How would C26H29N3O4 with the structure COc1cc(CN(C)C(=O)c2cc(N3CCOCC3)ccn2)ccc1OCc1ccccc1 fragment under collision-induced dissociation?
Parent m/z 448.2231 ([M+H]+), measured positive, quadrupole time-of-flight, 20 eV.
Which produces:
m/z: 448.2241; 227.1075; 195.0813; 91.0548
I: 6; 100; 16; 50
assignment: C26H30N3O4+; C15H15O2+; C14H11O+; C7H7+
CCS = 204.6
